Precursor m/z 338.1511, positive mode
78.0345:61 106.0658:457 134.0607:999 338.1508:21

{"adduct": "[M+H]+", "formula": "C19H19N3O3", "rdbe": "12", "smiles": "O=C(CCc1ccccn1)NC(Cc1c[nH]c2ccccc12)C(=O)O", "instrument": "Bruker timsTOF Pro 2", "collision_energy": "stepped 20/40/60 eV"}
